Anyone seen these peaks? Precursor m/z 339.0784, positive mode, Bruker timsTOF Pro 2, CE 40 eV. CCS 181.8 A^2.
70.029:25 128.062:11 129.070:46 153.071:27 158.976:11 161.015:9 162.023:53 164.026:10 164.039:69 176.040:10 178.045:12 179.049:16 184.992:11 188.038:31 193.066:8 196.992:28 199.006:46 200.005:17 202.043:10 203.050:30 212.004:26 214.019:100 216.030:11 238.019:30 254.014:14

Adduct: [M+H]+
Neutral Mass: 338.0701
Formula: C15H16Cl2N4O
Fragments: 214.019 C10H10Cl2N+; 212.004 C10H8Cl2N+; 200.005 C9H8Cl2N+; 196.992 C10H7Cl2+; 164.039 C10H9Cl+; 162.023 C10H7Cl+; 129.070 C10H9+; 70.029 C3H4NO+
Smiles: CCn1nncc1C(=O)N1CCc2cc(Cl)c(Cl)cc2C1C
